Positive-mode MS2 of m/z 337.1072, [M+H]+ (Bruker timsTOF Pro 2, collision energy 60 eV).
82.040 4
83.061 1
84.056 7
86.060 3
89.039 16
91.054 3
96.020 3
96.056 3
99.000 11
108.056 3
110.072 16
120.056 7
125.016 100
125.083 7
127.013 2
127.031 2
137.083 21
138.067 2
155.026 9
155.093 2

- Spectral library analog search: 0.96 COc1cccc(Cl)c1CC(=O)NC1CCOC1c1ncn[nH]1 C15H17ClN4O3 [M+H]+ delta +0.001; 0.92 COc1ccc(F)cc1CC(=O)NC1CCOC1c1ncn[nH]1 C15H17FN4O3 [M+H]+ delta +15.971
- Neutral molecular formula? C15H17ClN4O3
- What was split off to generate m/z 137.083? C9H9ClO3
- Structure, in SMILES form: O(C)c1ccc(Cl)cc1CC(=O)NC1CCOC1c1ncn[nH]1
- Chemical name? 2-(5-chloro-2-methoxyphenyl)-N-[(2R,3S)-2-(1H-1,2,4-triazol-5-yl)oxolan-3-yl]acetamide
